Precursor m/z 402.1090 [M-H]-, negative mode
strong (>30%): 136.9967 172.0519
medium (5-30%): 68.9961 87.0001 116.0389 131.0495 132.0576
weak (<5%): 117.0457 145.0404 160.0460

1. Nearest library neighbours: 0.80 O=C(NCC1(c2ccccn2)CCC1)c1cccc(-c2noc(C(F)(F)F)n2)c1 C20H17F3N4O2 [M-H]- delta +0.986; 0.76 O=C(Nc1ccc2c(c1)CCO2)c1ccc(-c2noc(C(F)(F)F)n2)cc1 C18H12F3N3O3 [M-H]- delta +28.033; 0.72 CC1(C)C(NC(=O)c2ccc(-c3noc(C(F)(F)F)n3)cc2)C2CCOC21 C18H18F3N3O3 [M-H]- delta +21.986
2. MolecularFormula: C20H16F3N3O3
3. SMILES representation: O=C(c1cccc(-c2noc(C(F)(F)F)n2)c1)N1CCCC1c1ccc(O)cc1
4. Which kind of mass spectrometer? Bruker timsTOF Pro 2
5. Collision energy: 60 eV
6. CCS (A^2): 183.0
